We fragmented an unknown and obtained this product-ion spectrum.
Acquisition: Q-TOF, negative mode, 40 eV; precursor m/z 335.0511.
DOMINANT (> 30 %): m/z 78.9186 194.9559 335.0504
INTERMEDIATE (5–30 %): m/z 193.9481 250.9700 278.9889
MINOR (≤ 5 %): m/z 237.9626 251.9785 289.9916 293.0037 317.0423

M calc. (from [M-H]-): 335.0511 + 1.0073 = 336.0584 Da
Allowing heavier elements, C14H17BrN4O fits at -0.6 ppm (RDBE 8).
The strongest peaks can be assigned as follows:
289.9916 C12H9BrN3O-, loss of C2H7N
278.9889 C10H8BrN4O-, loss of C4H8
250.9700 C9H6BrN3O-, loss of C5H10N
194.9559 C7H4BrN2-, loss of C7H12N2O
193.9481 C7H3BrN2-, loss of C7H13N2O
78.9186 Br-, loss of C14H16N4O; bromide
Observed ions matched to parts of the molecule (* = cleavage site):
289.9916 *C(C1CC1)N(*)C(=O)c1cc(Br)cc2[nH]cnc12
278.9889 *C(CN)N(*)C(=O)c1cc(Br)cc2[nH]cnc12
250.9700 *N(C)C(=O)c1cc(Br)cc2[nH]cnc12
194.9559 *c1cc(Br)cc2[nH]cnc12
Note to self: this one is CN(C(=O)c1cc(Br)cc2[nH]cnc12)C(CN)C1CC1, C14H17BrN4O.
